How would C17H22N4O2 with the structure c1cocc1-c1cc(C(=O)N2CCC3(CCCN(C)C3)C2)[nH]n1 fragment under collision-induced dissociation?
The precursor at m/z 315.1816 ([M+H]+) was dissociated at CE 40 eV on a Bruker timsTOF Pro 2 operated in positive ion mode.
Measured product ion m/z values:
296.122 17
155.154 100 C9H19N2+
67.054 6 C5H7+
CCS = 190.6
